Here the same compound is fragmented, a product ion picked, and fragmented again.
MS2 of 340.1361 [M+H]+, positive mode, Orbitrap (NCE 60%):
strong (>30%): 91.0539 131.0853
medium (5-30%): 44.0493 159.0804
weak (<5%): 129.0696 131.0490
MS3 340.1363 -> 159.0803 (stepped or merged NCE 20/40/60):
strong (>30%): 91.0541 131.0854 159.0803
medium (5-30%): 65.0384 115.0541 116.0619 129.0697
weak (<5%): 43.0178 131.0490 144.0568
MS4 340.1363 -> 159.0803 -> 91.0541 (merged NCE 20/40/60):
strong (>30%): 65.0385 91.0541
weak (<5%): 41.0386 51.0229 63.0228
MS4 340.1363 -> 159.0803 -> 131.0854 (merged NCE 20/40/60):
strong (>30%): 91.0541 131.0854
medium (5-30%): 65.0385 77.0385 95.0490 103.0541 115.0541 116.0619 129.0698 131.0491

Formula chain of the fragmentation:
C20H22NO2S+ -(C9H11NOS)-> C11H11O+ -(C4H4O)-> C7H7+
C20H22NO2S+ -(C9H11NOS)-> C11H11O+ -(CO)-> C10H11+
Formula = C20H21NO2S
Smiles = c1cccc(CSCC(=O)NC(C)Cc2cc3ccccc3o2)c1
